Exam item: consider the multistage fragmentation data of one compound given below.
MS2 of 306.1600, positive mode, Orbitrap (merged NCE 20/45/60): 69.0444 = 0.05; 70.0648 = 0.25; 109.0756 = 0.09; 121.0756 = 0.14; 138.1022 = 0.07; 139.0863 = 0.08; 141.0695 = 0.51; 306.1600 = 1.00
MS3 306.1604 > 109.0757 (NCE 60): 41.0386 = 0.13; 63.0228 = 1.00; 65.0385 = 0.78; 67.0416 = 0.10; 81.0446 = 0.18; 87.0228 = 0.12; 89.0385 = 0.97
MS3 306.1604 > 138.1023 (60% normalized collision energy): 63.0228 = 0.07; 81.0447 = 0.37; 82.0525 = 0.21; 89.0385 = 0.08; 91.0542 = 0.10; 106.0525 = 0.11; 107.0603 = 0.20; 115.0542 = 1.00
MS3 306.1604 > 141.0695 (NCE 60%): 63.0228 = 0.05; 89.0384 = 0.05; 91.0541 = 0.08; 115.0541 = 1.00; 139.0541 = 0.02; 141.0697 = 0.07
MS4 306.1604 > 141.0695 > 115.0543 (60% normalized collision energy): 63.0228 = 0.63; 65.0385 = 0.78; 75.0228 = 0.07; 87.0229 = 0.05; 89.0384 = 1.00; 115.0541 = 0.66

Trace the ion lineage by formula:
C19H20N3O+ -(C13H11NO)-> C6H9N2+
C19H20N3O+ -(C12H8O)-> C7H12N3+
C19H20N3O+ -(C8H11N3O)-> C11H9+ -(C2H2)-> C9H7+
adduct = [M+H]+
formula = C19H19N3O
smiles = O=C(Cc1cccc2ccccc12)N1CC(Cn2ccnc2)C1
name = 1-{3-[(1H-imidazol-1-yl)methyl]azetidin-1-yl}-2-(naphthalen-1-yl)ethan-1-one
